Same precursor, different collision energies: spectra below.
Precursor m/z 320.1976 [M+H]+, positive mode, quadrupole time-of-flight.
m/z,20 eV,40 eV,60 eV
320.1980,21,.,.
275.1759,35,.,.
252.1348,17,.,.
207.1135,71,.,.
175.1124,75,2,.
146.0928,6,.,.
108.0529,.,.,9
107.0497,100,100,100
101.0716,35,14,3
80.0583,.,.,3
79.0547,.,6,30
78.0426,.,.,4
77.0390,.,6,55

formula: C17H25N3O3
smiles: CN(CC(N)=O)CC(=O)NCc1ccccc1OC1CCCC1
name: 2-[(carbamoylmethyl)(methyl)amino]-N-{[2-(cyclopentyloxy)phenyl]methyl}acetamide
